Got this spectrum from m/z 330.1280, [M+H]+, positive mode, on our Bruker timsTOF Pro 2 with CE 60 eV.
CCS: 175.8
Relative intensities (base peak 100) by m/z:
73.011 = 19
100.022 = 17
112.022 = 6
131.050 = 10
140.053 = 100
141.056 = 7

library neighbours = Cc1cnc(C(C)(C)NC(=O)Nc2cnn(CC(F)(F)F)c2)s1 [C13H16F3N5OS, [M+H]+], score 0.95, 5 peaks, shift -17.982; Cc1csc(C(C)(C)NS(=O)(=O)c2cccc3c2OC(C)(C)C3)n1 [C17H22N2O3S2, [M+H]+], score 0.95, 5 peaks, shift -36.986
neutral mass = 329.1198
candidate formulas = C11H25Cl2N5S (-0.1 ppm), C22H16FNO (-2.6 ppm), C17H19N3O2S (+2.8 ppm); 53 CHNOPSFCl formulas within 10 ppm
formula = C17H19N3O2S
groups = urea, benzene ring, furan, thiazole
smiles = Cc1cnc(C(C)(C)NC(=O)NCc2cc3ccccc3o2)s1
name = 1-[(1-benzofuran-2-yl)methyl]-3-[2-(5-methyl-1,3-thiazol-2-yl)propan-2-yl]urea
